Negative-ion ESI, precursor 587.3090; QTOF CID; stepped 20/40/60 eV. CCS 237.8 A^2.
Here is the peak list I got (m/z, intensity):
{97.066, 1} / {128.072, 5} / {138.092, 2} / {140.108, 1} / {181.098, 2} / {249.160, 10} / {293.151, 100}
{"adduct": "[2M-H]-", "neutral_mass": "294.1580", "formula": "C15H22N2O4", "precursor_ion": "C30H43N4O8-", "name": "2-cyclopropyl-2-{2-[(3,5-dimethyl-1,2-oxazol-4-yl)methyl]propanamido}propanoic acid", "smiles": "Cc1noc(C)c1CC(C)C(=O)NC(C)(C(=O)O)C1CC1"}
